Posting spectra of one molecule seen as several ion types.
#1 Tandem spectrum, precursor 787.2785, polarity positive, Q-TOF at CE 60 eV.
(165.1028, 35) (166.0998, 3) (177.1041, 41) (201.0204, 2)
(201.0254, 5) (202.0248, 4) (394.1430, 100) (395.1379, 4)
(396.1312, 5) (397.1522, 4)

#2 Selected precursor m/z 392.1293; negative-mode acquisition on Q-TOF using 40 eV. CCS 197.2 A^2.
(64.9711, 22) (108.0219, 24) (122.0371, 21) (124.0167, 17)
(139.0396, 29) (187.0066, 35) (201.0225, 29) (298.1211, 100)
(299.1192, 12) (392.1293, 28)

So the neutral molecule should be 393.1356 from 787.2785 as [2M+H]+; 393.1366 from 392.1293 as [M-H]-.
Top-ranked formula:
C18H23N3O5S
Which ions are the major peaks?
from the [M-H]- precursor, 201.0225 C8H9O4S-, 187.0066 C7H7O4S-, 64.9711 HO2S-
Give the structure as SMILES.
COc1ccc(S(=O)(=O)NCc2ccc(N3CCOCC3)nc2)cc1OC
